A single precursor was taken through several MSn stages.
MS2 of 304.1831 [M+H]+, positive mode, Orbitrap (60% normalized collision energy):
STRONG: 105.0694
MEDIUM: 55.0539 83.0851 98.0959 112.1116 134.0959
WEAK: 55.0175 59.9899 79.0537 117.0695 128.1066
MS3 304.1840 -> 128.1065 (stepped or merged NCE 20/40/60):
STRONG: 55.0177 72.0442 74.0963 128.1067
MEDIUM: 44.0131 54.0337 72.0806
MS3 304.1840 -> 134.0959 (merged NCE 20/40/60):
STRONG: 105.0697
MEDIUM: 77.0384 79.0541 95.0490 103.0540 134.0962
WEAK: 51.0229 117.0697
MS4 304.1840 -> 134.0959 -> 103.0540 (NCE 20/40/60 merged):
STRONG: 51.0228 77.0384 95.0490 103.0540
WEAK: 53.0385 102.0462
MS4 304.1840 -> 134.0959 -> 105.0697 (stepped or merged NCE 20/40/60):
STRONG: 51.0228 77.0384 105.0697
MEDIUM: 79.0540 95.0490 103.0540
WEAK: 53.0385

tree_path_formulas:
C17H26N3S+ -(C8H14N2S)-> C9H12N+ -(CH5N)-> C8H7+
C17H26N3S+ -(C8H14N2S)-> C9H12N+ -(CH3N)-> C8H9+
Q: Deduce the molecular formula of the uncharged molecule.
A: C17H25N3S
Q: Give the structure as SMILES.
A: c1ccccc1CCN1CNC(=S)N(C2CCCCC2)C1
